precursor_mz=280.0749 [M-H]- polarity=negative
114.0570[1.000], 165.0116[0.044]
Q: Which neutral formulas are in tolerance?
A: C7H15F4N3O2S (+0.2 ppm), C9H13F2N3O5 (-0.5 ppm), C14H16ClNO3 (+1.1 ppm), C7H16ClN7OS (-1.4 ppm), C15H11N3O3 (+7.6 ppm); 31 CHNOPSFCl formulas within 10 ppm
Q: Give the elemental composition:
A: C14H16ClNO3
Q: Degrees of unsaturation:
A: 7
Q: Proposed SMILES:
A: O=C(O)C1CCCN1C(=O)CCc1ccc(Cl)cc1
Q: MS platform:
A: Bruker timsTOF Pro 2
Q: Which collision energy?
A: 40 eV
Q: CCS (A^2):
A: 166.7
